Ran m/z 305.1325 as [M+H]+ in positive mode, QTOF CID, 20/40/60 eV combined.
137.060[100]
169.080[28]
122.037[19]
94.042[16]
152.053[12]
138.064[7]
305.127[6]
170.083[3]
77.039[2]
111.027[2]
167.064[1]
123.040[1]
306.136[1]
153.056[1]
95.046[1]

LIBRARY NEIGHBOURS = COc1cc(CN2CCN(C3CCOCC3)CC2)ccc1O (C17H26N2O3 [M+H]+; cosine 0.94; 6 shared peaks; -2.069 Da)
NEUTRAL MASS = 304.1245
FORMULA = C16H20N2O2S
PRECURSOR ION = C16H21N2O2S+
FRAGMENTS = 169.080 C8H13N2S+, 137.060 C8H9O2+, 122.037 C7H6O2+
SMILES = COc1cc(CN2CCCC2c2csc(C)n2)ccc1O
